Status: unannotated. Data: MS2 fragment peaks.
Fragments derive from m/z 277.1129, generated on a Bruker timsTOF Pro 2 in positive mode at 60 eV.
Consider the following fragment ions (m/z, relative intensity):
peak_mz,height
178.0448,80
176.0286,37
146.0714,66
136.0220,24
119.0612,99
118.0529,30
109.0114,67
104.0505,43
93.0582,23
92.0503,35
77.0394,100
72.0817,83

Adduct [M+H]+ -> M = 277.1129 - 1.0073 = 276.1056 Da
26 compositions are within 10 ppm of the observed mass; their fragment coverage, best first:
C11H21N2O2PS -1.9 ppm, 100%
C13H16N4OS +4.1 ppm, 100%
C11H18FN2O3P +6.2 ppm, 87%
C10H17FN4O2S 0.0 ppm, 85%
Parsimony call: C13H16N4OS (+4.1 ppm, RDBE 8) beats C11H21N2O2PS, which covers the fragments equally but needs more heteroatom kinds.
Fragment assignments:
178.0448 C8H8N3S+, loss of C5H9NO
176.0286 C8H6N3S+, loss of C5H11NO
146.0714 C8H8N3+, loss of C5H9NOS
77.0394 C6H5+, loss of C7H12N4OS; phenyl
72.0817 C4H10N+, loss of C9H7N3OS
Matched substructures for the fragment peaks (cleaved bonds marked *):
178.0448 *Sc1ncn(-c2ccccc2)n1
176.0286 *Sc1ncn(-c2ccccc2)n1
146.0714 *c1ncn(-c2ccccc2)n1
77.0394 *c1ccccc1
So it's CC(Sc1ncn(-c2ccccc2)n1)C(=O)N(C)C, which fits C13H16N4OS.
